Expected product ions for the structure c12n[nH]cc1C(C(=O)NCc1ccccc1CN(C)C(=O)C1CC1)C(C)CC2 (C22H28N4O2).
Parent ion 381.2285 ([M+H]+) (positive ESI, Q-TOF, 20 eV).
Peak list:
(282.1607 999) (381.2295 928) (135.0924 247) (134.0970 244) (120.0812 228) (219.1498 218) (202.1234 196) (313.2030 133)
